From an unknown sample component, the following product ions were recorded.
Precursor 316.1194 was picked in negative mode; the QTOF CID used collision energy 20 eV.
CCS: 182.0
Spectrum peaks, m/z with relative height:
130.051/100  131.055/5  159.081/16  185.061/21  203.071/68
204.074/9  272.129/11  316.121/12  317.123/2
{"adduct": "[M-H]-", "formula": "C17H19NO5", "smiles": "Cc1ccc2c(CC(=O)N3CCOCC3C(=O)O)coc2c1C"}
